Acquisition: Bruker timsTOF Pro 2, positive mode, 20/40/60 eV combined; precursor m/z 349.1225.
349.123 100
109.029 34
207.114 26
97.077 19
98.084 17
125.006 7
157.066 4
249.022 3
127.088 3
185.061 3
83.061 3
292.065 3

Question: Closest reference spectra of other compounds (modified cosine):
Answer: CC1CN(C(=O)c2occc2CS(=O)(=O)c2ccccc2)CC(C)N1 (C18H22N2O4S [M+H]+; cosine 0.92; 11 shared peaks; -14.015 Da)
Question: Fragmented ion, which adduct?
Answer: [M+H]+
Question: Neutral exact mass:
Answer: 348.1144
Question: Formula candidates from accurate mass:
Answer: C12H23F3N2O2S2 (-0.2 ppm), C17H20N2O4S (+2.4 ppm), C15H23ClFN2O2P (-5.0 ppm), C18H21FN2S2 (+6.3 ppm); 94 CHNOPSFCl formulas within 10 ppm
Question: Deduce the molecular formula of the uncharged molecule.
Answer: C17H20N2O4S
Question: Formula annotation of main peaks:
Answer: 207.114 C11H15N2O2+, 125.006 C6H5OS+, 109.029 C6H5O2+, 98.084 C5H10N2+, 97.077 C5H9N2+
Question: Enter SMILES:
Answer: CC1CN(C(=O)c2occc2CS(=O)(=O)c2ccccc2)CCN1
